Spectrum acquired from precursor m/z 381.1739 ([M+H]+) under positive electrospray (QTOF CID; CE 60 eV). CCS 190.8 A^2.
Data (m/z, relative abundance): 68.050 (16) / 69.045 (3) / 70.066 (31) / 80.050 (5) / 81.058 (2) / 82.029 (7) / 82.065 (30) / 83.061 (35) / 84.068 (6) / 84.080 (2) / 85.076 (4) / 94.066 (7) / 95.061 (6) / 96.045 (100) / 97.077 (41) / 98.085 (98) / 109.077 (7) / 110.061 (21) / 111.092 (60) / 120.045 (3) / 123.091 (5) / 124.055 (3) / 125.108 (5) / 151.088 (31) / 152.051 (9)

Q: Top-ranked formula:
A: C18H22F2N4O3
Q: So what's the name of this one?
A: N-[2-(difluoromethoxy)phenyl]-2-{4-[(3-methyl-1,2-oxazol-5-yl)methyl]piperazin-1-yl}acetamide
Q: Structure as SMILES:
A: Cc1cc(CN2CCN(CC(=O)Nc3ccccc3OC(F)F)CC2)on1
